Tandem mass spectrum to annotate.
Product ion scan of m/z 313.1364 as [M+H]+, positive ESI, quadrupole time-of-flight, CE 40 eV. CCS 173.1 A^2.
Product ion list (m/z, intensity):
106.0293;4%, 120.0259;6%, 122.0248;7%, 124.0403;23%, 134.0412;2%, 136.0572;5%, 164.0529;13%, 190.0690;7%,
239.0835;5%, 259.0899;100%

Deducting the [M+H]+ adduct from the precursor gives 313.1364 - 1.0073 = 312.1291 Da.
Neutral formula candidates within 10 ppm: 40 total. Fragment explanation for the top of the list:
C8H18F2N8OS -0.4 ppm, 98%
C10H16N8O4 -1.0 ppm, 97%
C12H19F3N2O4 -1.8 ppm, 98%
C15H18F2N2O3 +1.8 ppm, 100%
C10H19ClF2N6O +4.6 ppm, 95%
C15H18F2N2O3 explains the most fragment signal, so it is taken as the formula (+1.8 ppm, 7 rings plus double bonds).
Which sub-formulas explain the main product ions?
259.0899 C11H13F2N2O3+, loss of C4H6
239.0835 C11H12FN2O3+, loss of C4H7F
164.0529 C6H8F2NO2+, loss of C9H11NO
136.0572 C5H8F2NO+, loss of C10H11NO2
120.0259 C4H4F2NO+, loss of C11H15NO2
Final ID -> O=C(c1ccc(OCC2CC2)nc1)N1CCOCC(F)(F)C1 | C15H18F2N2O3
